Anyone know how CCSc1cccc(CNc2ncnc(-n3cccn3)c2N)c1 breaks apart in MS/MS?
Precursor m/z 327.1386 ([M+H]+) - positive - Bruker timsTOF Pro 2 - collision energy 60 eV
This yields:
138.037;100,
152.052;72,
124.018;69,
167.073;68,
151.043;52,
164.051;52,
123.017;47,
109.039;25,
100.021;18,
181.078;15
